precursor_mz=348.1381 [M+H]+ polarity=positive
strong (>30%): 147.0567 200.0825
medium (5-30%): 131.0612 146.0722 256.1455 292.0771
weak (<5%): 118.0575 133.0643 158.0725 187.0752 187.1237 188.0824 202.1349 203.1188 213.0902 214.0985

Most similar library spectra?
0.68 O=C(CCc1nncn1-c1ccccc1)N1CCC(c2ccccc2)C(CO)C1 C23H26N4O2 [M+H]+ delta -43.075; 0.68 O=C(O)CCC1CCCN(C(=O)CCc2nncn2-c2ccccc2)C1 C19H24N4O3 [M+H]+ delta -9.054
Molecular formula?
C17H21N3O3S
Write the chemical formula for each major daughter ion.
200.0825 C11H10N3O+; 147.0567 C8H7N2O+; 146.0722 C8H8N3+
Identify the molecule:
3-{3-[4-(piperidin-1-yl)phenyl]-1,2,4-oxadiazol-5-yl}-1lambda6-thiolane-1,1-dione
Annotation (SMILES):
O=S1(=O)CCC(c2nc(-c3ccc(N4CCCCC4)cc3)no2)C1
Instrument:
Bruker timsTOF Pro 2
CE:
60 eV
Collision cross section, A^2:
194.0
